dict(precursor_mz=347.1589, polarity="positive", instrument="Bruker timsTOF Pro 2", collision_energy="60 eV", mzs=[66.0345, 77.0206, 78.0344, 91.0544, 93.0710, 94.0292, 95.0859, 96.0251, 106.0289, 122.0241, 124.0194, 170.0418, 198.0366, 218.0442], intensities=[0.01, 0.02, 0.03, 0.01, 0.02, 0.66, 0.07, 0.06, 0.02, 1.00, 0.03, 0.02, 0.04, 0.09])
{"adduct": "[M+H]+", "formula": "C16H21F3N2O3", "smiles": "CC(Oc1ncccc1C(=O)NCC1(CO)CCCC1)C(F)(F)F"}
